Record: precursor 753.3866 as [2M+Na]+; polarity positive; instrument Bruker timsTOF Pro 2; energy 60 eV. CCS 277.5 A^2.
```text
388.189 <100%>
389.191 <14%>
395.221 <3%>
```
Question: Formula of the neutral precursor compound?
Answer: C23H27NO3
Question: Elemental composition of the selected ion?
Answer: C46H54N2NaO6+
Question: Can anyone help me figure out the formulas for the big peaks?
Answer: 388.189 C23H27NNaO3+
Question: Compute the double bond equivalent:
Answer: 11
